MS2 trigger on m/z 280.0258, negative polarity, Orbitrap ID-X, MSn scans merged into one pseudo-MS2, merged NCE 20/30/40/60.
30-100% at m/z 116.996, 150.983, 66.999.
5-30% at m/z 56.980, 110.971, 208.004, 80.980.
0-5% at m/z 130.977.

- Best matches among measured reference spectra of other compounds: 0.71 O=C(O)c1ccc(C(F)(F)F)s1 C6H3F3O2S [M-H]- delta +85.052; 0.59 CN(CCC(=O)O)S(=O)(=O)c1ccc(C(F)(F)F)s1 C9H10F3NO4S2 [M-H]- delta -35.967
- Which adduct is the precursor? [M-H]-
- Formulas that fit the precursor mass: C8H7N7O3S (-0.1 ppm), C10H10F3NO3S (-1.0 ppm), C15H7NO5 (+2.3 ppm), C13H9F2NO2S (+3.1 ppm), C13H12FNOS2 (-4.8 ppm); 19 CHNOPSFCl formulas within 5 ppm
- Provide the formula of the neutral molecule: C10H10F3NO3S
- Tentative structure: C(F)(F)(F)c1sccc1C(=O)N(C)CCC(=O)O
